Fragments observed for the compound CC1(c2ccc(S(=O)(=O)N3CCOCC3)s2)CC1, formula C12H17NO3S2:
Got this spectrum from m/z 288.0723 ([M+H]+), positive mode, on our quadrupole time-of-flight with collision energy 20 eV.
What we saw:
mz;Relative intensity
86.061;5
103.055;3
137.042;7
153.037;14
201.004;100
224.111;16
288.073;6
